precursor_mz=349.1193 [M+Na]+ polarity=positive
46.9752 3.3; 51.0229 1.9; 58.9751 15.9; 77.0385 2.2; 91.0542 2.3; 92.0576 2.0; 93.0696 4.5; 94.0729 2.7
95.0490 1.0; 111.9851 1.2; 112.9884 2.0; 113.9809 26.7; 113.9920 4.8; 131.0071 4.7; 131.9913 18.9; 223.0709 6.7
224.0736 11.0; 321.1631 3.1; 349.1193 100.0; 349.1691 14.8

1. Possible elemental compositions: C15H22N2O4S (+0.2 ppm), C13H24F2N2OS2 (+0.8 ppm), C13H24FO6P (+1.9 ppm), C17H23ClO4 (+4.9 ppm); 28 CHNOPSFCl formulas within 5 ppm
2. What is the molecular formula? C15H22N2O4S
3. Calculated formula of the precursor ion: C15H22N2NaO4S+
4. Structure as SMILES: COc1cccc(S(=O)(=O)NCC(=O)N2CCCCC2C)c1
5. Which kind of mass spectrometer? Orbitrap ID-X, MSn scans merged into one pseudo-MS2
6. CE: stepped or merged NCE 20/40/45/60
